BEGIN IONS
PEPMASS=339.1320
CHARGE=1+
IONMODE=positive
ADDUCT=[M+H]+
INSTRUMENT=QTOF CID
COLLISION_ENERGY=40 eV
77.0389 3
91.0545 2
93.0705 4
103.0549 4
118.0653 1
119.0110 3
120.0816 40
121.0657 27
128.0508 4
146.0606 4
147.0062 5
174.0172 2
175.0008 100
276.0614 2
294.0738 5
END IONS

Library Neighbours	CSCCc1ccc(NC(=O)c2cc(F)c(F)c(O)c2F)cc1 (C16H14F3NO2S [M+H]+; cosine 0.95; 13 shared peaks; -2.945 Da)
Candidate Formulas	C12H23FN4O2S2 (+0.2 ppm), C17H17F3N2O2 (+1.5 ppm), C14H27ClN2OS2 (-1.8 ppm); 71 CHNOPSFCl formulas within 10 ppm
Formula	C17H17F3N2O2
Diagnostic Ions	77.0389 = phenyl
Rdbe	9
Groups	amide, phenol, tertiary amine, benzene ring, aryl fluoride
Smiles	CN(C)CCc1ccc(NC(=O)c2cc(F)c(F)c(O)c2F)cc1
